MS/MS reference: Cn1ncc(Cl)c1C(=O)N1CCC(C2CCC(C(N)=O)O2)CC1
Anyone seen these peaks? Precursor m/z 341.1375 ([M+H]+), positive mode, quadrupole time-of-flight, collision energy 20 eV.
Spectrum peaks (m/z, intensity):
119.086   5, 143.001   7, 147.081   5, 164.108   10, 172.028   6, 181.134   2, 197.129   3, 225.124   4,
278.105   8, 296.117   53, 341.138   100
CCS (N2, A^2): 170.7
